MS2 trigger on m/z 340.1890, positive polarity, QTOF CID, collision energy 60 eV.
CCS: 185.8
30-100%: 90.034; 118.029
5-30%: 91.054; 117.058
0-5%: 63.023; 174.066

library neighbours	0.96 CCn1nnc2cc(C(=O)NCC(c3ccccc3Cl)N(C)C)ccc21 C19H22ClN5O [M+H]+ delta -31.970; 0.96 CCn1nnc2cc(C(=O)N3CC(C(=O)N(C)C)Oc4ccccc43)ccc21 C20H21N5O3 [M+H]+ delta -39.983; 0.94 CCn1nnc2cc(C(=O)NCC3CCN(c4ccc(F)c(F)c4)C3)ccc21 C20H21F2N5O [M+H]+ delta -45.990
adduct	[M+H]+
formula	C17H21N7O
groups	amide, benzene ring, piperidine
smiles	CCn1nnc2cc(C(=O)N3CCC(c4nncn4C)CC3)ccc21
